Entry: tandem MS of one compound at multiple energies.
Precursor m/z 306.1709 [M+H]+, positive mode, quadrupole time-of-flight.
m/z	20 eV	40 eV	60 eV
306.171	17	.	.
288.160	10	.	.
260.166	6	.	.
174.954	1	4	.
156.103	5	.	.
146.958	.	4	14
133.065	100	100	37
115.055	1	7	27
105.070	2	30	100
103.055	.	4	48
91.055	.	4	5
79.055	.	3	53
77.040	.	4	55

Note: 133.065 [C9H9O+] is the top peak at low CE, replaced by 105.070 [C8H9+] once the energy is high.
{"fragments": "288.160 C17H22NO3+; 133.065 C9H9O+; 115.055 C9H7+; 105.070 C8H9+; 103.055 C8H7+; 79.055 C6H7+; 77.040 C6H5+", "formula": "C17H23NO4", "name": "1-(2-ethylbenzoyl)-3-(methoxymethyl)piperidine-3-carboxylic acid", "smiles": "C1CN(C(=O)c2ccccc2CC)CC(COC)(C(=O)O)C1"}
